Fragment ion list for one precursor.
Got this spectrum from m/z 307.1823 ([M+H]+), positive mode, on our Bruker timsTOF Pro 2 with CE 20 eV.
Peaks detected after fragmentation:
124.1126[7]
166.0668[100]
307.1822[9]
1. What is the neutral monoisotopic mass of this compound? 306.1744
2. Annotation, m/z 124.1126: C8H14N+
3. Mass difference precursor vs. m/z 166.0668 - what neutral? C8H15NO
4. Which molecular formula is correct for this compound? C17H23FN2O2
5. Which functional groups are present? amide; alcohol; aniline nitrogen; benzene ring; aryl fluoride
6. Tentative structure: CN(C)c1ccc(C(=O)NC2C3CCC(C3)C2CO)c(F)c1
7. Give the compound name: 4-(dimethylamino)-2-fluoro-N-[3-(hydroxymethyl)bicyclo[2.2.1]heptan-2-yl]benzamide
